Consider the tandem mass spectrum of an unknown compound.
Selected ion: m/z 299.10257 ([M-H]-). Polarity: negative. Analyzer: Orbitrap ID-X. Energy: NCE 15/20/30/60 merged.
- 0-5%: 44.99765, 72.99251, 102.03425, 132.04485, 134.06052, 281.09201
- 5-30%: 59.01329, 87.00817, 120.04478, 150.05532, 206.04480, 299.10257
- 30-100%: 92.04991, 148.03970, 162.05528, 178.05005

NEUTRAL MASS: 300.1110
PRECURSOR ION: C16H15N2O4-
FRAGMENTS: 178.05005 C9H8NO3-, 148.03970 C8H6NO2-, 92.04991 C6H6N-
FORMULA: C16H16N2O4
RDBE: 10
CLASS: Benzene and substituted derivatives
GROUPS: amide, alcohol, benzene ring
SMILES: O=C(Nc1ccccc1)C(O)C(O)C(=O)Nc1ccccc1
